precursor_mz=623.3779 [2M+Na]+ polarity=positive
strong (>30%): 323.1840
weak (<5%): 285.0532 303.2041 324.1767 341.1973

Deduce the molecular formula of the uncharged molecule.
C17H24N4O
Q: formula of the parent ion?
C34H48N8NaO2+
How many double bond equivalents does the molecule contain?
8
MS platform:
Bruker timsTOF Pro 2
Which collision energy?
20/40/60 eV combined
CCS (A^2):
250.4
